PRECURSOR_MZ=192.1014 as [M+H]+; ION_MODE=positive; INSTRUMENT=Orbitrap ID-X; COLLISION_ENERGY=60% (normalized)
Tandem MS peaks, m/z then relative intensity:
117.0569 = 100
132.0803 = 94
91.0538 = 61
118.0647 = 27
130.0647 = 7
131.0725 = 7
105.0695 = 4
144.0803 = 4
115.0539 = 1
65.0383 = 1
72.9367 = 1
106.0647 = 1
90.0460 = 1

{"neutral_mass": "191.0946", "precursor_ion": "C11H14NO2+", "fragments": "132.0803 C9H10N+, 117.0569 C8H7N+, 91.0538 C7H7+", "neutral_losses": "C2H4O2 (acetic acid) to 132.0803", "diagnostic_ions": "91.0538 = benzyl/tropylium", "formula": "C11H13NO2", "rdbe": "6", "groups": "carboxylic acid; aniline nitrogen; benzene ring", "smiles": "CN1CC(CC(=O)O)c2ccccc21"}
